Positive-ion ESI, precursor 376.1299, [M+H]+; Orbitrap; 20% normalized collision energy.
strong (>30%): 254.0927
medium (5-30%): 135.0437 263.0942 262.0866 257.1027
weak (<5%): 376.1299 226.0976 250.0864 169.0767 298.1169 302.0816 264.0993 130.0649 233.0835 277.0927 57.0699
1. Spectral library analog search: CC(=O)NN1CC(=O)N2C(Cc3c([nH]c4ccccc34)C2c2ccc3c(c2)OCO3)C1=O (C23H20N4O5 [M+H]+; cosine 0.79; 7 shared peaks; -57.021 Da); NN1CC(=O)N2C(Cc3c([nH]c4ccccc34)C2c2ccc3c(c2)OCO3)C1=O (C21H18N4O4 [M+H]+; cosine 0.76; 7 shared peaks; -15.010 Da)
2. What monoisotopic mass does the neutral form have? 375.1219
3. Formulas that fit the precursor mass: C21H17N3O4 (+1.9 ppm), C18H21ClF3NO2 (+3.6 ppm), C11H23F2N5O3S2 (+4.2 ppm); 53 CHNOPSFCl formulas within 5 ppm
4. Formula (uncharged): C21H17N3O4
5. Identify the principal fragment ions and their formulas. 263.0942 C17H13NO2+, 254.0927 C14H12N3O2+, 135.0437 C8H7O2+
6. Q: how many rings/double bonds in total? 15
7. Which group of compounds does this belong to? Organoheterocyclic compounds > Indoles and derivatives > Pyridoindoles
8. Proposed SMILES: c1ccc2[nH]c3c(c2c1)CC1C(=O)NCC(=O)N1C3c1ccc2c(c1)OCO2
9. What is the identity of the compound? Nortadalafil
